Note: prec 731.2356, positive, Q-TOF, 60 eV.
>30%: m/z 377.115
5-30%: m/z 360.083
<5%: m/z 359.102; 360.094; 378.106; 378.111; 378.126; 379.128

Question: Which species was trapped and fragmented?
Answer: [2M+Na]+
Question: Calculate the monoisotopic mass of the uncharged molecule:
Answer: 354.1241
Question: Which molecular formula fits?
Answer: C17H15FN6O2
